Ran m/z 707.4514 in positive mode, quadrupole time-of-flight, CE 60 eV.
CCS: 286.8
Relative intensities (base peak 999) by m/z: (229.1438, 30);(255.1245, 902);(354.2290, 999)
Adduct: [2M+H]+
Formula: C20H27N5O
Precursor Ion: C40H55N10O2+
Name: 3-cyclohexyl-1-(4-{5H,6H,7H,8H,9H-[1,2,4]triazolo[4,3-a]azepin-3-yl}phenyl)urea
Smiles: c1(NC(=O)NC2CCCCC2)ccc(-c2nnc3n2CCCCC3)cc1
